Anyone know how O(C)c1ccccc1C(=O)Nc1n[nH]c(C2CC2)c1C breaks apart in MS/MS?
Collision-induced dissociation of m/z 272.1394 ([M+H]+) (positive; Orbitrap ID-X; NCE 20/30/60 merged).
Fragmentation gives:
# HIGH [above 30% of base peak]
272.1398 [C15H18N3O2+] / 135.0438 [C8H7O2+]
# MID [5-30%]
254.1289 [C15H16N3O+] / 105.0444 [C6H5N2+] / 95.0489 [C6H7O+] / 79.0540 [C6H7+]
# LOW [below 5%]
92.0255 [C6H4O+] / 77.0383 [C6H5+]
